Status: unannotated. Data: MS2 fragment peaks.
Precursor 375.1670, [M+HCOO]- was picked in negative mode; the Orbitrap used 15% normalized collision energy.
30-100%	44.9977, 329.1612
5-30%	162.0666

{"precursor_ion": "C18H23N4O5-", "formula": "C17H22N4O3", "rdbe": "9", "groups": "methoxy; urea; benzene ring; pyrazole", "smiles": "CCOc1ccc(NC(=O)NC2CCc3[nH]ncc3C2)cc1OC"}
